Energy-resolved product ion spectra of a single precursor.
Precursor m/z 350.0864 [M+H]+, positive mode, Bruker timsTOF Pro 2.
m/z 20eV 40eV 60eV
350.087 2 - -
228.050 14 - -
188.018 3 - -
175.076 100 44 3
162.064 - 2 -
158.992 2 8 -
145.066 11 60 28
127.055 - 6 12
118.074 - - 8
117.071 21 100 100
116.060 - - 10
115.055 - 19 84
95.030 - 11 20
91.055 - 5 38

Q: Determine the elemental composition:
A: C17H16FNO4S
Q: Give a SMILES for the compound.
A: O=S(=O)(c1cccc(F)c1)N1CCCC1c1ccc2c(c1)OCO2
